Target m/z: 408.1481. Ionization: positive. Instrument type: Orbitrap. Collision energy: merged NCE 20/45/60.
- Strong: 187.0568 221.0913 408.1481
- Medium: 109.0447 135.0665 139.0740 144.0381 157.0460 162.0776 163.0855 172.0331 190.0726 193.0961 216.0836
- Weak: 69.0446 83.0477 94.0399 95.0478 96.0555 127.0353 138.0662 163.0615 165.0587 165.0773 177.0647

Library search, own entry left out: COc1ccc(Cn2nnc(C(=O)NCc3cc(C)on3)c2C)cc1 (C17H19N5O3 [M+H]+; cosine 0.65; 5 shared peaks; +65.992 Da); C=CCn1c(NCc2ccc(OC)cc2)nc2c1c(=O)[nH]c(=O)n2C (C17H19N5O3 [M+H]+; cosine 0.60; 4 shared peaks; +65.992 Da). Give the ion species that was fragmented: [M+H]+. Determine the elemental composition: C18H19F2N5O4. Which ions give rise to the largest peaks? 187.0568 C9H9F2O2+; 172.0331 C8H6F2O2+; 162.0776 C7H8N5+; 144.0381 C7H6F2O+; 109.0447 C7H6F+. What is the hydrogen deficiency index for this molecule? 11. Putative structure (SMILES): COc1cc(OC)c(F)c(COc2cnc(Nc3cnn(CCO)c3)nc2)c1F.
